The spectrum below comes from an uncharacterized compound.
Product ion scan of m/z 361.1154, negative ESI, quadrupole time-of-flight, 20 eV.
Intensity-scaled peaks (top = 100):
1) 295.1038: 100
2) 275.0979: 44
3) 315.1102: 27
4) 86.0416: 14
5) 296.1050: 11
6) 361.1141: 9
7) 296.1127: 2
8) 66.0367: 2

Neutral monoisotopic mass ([M+HCOO]-): 361.1154 - 44.9982 = 316.1172 Da
formula_candidates=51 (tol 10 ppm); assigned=C13H18F2N4OS; error=+0.8 ppm; rdbe=6
Assign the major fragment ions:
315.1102 C13H17F2N4OS-, loss of formic acid from the adduct (CH2O2)
295.1038 C13H16FN4OS-, loss of CH3FO2
86.0416 C4H5FN-, loss of C10H14FN3O3S
Output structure O=C(NC1CCN(c2nccs2)CC1)NC1CC(F)(F)C1, formula C13H18F2N4OS.
